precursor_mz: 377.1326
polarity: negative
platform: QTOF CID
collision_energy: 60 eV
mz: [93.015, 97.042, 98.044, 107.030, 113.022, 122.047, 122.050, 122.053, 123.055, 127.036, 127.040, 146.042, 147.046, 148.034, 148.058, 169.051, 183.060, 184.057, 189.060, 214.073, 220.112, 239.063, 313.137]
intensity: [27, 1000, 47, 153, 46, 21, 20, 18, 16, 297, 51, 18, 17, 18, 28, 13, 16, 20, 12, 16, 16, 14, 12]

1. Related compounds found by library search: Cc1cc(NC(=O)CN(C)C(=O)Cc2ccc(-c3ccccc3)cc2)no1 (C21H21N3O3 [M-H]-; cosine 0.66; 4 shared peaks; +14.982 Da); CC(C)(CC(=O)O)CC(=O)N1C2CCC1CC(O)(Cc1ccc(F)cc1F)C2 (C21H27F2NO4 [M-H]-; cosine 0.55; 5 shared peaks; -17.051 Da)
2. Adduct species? [M-H]-
3. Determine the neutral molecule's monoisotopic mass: 378.1391
4. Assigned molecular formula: C19H20F2N2O4
5. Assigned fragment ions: 127.036 C7H5F2-, 113.022 C6H3F2-, 107.030 C7H4F-
6. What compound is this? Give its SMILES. O=C(O)c1coc(CN2C3CCC2CC(O)(Cc2ccc(F)cc2F)C3)n1
